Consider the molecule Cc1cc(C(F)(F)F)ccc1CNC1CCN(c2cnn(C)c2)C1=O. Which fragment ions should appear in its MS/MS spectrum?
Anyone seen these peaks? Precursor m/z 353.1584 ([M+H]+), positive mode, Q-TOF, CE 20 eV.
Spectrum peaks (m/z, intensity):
m/z=173.058, intensity=89; m/z=216.101, intensity=14; m/z=282.122, intensity=36; m/z=293.140, intensity=58; m/z=313.146, intensity=100; m/z=353.160, intensity=71
Ion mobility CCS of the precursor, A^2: 188.8
